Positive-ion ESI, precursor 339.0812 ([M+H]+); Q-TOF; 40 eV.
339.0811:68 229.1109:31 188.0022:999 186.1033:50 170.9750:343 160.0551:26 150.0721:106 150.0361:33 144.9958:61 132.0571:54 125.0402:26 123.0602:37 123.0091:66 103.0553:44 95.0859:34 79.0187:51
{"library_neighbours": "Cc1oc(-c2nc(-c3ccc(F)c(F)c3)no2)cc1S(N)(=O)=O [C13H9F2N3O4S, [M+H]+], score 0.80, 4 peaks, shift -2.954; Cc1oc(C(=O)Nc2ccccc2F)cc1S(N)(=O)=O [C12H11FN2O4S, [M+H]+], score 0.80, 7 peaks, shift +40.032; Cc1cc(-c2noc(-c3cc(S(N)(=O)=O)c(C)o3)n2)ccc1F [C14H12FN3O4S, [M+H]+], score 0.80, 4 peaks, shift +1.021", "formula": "C15H15FN2O4S", "fragments": "188.0022 C6H6NO4S+; 170.9750 C6H3O4S+; 150.0721 C9H9FN+; 150.0361 C8H5FNO+; 144.9958 C5H5O3S+; 123.0602 C8H8F+", "groups": "amide; sulfonamide; benzene ring; furan; aryl fluoride", "smiles": "O=S(N)(=O)c1cc(C(=O)Nc2ccc(C3CC3)c(F)c2)oc1C"}
